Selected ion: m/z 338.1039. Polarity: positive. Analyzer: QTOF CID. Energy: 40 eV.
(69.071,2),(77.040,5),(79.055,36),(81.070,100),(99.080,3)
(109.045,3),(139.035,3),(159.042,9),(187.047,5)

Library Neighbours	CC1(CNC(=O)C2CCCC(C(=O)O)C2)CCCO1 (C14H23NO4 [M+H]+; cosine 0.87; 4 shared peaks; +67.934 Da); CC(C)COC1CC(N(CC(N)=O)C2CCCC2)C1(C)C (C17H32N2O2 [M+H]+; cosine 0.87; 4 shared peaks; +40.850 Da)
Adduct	[M+H]+
Candidate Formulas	C14H18F3NO3S (+2.0 ppm), C10H17F2N7S2 (+3.4 ppm), C10H17F5N3O2P (-3.7 ppm), C9H16F5N5OS (-8.7 ppm); 78 CHNOPSFCl formulas within 10 ppm
Formula	C14H18F3NO3S
Groups	sulfonamide, benzene ring, trifluoromethyl
Smiles	O=S(=O)(NC1CCCOCC1)c1ccc(CC(F)(F)F)cc1
